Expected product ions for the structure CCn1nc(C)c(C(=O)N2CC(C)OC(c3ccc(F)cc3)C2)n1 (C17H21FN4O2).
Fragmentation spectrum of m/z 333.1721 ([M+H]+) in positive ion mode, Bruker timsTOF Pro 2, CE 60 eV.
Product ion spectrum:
| m/z | rel. int. | ion |
|---|---|---|
| 69.0080 | 80 |  |
| 103.0543 | 58 | C8H7+ |
| 109.0452 | 136 | C7H6F+ |
| 110.0351 | 999 | C4H4N3O+ |
| 138.0664 | 328 | C6H8N3O+ |
| 146.0538 | 46 | C10H7F+ |
| 148.0568 | 74 | C9H7FN+ |
| 161.0637 | 31 | C10H8FN+ |
